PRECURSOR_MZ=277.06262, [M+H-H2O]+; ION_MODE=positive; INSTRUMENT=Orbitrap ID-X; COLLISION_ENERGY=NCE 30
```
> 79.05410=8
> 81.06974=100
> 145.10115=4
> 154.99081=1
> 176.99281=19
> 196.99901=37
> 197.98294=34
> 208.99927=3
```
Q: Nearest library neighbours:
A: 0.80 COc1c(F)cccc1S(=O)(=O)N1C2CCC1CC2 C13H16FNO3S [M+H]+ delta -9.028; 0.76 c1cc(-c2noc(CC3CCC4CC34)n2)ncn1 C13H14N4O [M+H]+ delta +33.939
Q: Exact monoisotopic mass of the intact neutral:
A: 294.0650
Q: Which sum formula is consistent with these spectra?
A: C11H13F3N2O2S
Q: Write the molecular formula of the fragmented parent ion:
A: C11H12F3N2OS+
Q: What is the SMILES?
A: O=C(NCC1(O)CCCC1)c1ncsc1C(F)(F)F
